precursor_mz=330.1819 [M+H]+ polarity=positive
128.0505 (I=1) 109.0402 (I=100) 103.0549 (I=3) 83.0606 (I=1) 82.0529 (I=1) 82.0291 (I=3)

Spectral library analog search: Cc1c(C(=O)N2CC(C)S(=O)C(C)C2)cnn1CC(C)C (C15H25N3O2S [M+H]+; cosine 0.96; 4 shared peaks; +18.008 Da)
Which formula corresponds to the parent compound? C18H23N3O3
Which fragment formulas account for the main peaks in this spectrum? 109.0402 C5H5N2O+
Structure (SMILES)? Cc1c(C(=O)NCC(C(=O)O)c2ccccc2)cnn1C(C)(C)C
MS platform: Bruker timsTOF Pro 2
CE: 60 eV
CCS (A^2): 182.6
